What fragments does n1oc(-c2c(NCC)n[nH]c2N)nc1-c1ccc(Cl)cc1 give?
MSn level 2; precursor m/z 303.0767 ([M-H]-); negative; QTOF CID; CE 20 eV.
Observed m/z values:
110.035:1.00; 303.079:0.97 [C13H12ClN6O-]; 166.073:0.55; 123.066:0.14 [C5H7N4-]; 148.062:0.09 [C6H6N5-]
CCS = 187.1
